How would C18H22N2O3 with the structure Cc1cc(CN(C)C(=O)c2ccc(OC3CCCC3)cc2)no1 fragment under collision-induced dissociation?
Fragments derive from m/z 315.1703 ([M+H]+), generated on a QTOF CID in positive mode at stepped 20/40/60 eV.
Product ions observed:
121.029=1000 <C7H5O2+>, 189.092=401 <C12H13O2+>, 93.034=174 <C6H5O+>, 65.039=32 <C5H5+>
